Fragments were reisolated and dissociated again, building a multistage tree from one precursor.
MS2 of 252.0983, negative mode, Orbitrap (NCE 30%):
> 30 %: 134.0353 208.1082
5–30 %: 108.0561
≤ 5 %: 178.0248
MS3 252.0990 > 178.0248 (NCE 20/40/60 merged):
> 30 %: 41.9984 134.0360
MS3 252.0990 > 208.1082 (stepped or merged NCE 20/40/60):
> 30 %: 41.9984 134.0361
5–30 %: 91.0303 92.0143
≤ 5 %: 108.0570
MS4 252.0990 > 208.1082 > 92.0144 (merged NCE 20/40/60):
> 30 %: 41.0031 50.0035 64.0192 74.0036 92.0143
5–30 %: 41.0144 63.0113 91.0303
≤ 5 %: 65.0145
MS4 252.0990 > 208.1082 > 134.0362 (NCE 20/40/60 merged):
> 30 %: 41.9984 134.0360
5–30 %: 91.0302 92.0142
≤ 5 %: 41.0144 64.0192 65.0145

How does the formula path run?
C11H14N3O4- -(C4H10O)-> C7H4N3O3-
C11H14N3O4- -(CO2)-> C10H14N3O2- -(C4H10O)-> C6H4N3O-
State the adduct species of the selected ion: [M-H]-. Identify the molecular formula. C11H15N3O4. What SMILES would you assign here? Cc1nc(NC(=O)OC(C)(C)C)ncc1C(=O)O.
